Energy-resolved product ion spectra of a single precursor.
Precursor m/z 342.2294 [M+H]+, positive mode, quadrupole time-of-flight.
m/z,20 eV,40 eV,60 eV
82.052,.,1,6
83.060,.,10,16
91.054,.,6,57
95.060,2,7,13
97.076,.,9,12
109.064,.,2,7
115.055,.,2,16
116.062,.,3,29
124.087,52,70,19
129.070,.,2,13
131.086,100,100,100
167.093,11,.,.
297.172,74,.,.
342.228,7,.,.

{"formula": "C19H27N5O", "smiles": "CN(C)C(CNC(=O)NCc1ccc2c(c1)CCC2)c1cnn(C)c1"}
